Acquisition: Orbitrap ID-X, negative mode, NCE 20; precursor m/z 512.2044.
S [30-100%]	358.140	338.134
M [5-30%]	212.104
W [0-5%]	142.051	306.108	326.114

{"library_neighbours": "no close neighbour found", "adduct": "[M+HCOO]-", "neutral_mass": "467.2068", "formula": "C22H30FN3O7", "fragments": "358.140 C18H20N3O5-; 338.134 C15H20N3O6-; 306.108 C14H16N3O5-; 212.104 C9H14N3O3-; 142.051 C6H8NO3-", "class": "Organic acids and derivatives > Peptidomimetics > Hybrid peptides", "smiles": "COC(=O)CC(NC(=O)C(C)NC(=O)C(NC(=O)OCc1ccccc1)C(C)C)C(=O)CF"}
